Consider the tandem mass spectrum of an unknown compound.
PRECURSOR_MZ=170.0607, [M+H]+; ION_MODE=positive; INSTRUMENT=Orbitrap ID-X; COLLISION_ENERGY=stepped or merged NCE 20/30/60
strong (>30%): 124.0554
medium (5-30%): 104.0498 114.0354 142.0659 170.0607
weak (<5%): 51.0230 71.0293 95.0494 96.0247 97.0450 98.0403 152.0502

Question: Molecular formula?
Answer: C8H8FNO2
Question: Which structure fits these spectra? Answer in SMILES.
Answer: CC(C(=O)O)c1ncccc1F
